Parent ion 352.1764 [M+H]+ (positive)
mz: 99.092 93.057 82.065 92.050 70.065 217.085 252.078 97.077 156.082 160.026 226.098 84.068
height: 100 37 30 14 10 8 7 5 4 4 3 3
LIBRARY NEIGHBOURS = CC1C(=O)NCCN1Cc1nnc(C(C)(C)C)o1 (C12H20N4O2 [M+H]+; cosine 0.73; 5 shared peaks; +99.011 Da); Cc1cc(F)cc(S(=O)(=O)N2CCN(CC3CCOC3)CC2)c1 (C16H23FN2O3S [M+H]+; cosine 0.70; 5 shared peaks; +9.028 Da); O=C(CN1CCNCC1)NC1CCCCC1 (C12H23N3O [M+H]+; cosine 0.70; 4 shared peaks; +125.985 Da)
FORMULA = C19H21N5O2
SMILES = CN1CCC(N)(c2nc(-c3ccc(OCc4cccnc4)cc3)no2)C1
INSTRUMENT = Bruker timsTOF Pro 2
COLLISION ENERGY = 40 eV
CCS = 196.9
